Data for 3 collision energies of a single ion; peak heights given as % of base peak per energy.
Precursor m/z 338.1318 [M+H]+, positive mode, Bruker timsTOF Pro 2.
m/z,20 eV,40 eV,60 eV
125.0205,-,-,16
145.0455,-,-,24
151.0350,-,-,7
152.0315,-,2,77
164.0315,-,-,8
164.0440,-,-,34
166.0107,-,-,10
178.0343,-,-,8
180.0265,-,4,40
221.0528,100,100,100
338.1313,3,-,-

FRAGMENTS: 221.0528 C11H7F2N2O+
FORMULA: C16H17F2N3O3
SMILES: COC(=O)CCCNC(=O)c1cn(C)nc1-c1ccc(F)cc1F
